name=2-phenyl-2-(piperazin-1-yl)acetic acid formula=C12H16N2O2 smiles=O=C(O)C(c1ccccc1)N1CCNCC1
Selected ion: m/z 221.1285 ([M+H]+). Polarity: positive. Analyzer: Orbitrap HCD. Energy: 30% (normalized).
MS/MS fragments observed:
major (over 30%) at m/z 175.123 [C11H15N2+] 135.044 [C8H7O2+] 87.091 [C4H11N2+] 86.084 [C4H10N2+] 85.076 [C4H9N2+].
moderate (5 to 30%) at m/z 221.128 [C12H17N2O2+] 107.049 [C7H7O+] 79.054 [C6H7+].
